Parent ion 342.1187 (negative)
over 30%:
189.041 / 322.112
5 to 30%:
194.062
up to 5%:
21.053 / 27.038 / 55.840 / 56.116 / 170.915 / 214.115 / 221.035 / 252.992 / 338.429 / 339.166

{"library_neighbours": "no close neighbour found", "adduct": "[M-H]-", "formula": "C14H16F3N5O2", "fragments": "322.112 C14H14F2N5O2-, 189.041 C8H5N4O2-", "smiles": "N1(C(=O)c2cc(C)n[nH]2)CCCCC1c1nnc(CC(F)(F)F)o1", "instrument": "Bruker timsTOF Pro 2", "collision_energy": "20 eV", "ccs": "197.7"}
